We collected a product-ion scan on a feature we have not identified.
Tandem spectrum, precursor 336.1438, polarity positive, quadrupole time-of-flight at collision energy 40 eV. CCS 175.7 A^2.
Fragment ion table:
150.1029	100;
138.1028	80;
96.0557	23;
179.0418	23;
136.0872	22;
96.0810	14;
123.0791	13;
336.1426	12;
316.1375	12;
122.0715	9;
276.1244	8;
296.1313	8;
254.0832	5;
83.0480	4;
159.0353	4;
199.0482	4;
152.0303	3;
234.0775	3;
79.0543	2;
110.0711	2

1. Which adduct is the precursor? [M+H]+
2. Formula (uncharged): C16H16F3N5
3. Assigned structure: N#Cc1ccc(C(F)(F)F)c(NCc2nnc3n2CCCCC3)c1
